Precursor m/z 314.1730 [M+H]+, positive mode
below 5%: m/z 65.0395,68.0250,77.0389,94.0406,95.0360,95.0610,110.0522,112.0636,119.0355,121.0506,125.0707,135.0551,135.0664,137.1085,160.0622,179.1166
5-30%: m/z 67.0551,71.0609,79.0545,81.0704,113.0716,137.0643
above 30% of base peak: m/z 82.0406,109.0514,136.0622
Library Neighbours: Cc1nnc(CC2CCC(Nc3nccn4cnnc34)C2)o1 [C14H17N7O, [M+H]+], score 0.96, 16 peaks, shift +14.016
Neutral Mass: 313.1651
Formula: C15H19N7O
Fragments: 136.0622 C5H6N5+; 113.0716 C5H9N2O+; 81.0704 C6H9+; 79.0545 C6H7+; 71.0609 C3H7N2+; 67.0551 C5H7+
Name: N-[(1S,3R)-3-[(5-ethyl-1,3,4-oxadiazol-2-yl)methyl]cyclopentyl]-[1,2,4]triazolo[4,3-a]pyrazin-8-amine
Smiles: CCc1nnc(CC2CCC(Nc3nccn4cnnc34)C2)o1
Instrument: Bruker timsTOF Pro 2
Collision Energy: 60 eV
Ccs: 171.1
